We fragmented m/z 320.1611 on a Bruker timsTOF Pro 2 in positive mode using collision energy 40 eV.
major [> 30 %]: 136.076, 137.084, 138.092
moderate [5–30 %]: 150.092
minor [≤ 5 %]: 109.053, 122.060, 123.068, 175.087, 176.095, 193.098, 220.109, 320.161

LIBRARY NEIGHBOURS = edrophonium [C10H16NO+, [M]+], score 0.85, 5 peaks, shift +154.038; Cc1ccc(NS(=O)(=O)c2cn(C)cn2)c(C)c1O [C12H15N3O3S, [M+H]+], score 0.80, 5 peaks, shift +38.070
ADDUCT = [M+H]+
FORMULA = C16H21N3O4
FRAGMENTS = 220.109 C11H14N3O2+, 150.092 C9H12NO+, 138.092 C8H12NO+, 137.084 C8H11NO+, 136.076 C8H10NO+, 123.068 C7H9NO+, 122.060 C7H8NO+, 109.053 C6H7NO+
SMILES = CCc1nc(C)ccc1OCc1nnc(C2(OC)CCOC2)o1
